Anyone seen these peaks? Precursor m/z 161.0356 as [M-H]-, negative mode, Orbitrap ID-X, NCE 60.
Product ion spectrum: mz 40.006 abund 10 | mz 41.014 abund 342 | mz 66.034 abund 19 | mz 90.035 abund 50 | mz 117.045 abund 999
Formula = C8H6N2O2
Smiles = O=C(O)c1cccc2[nH]cnc12
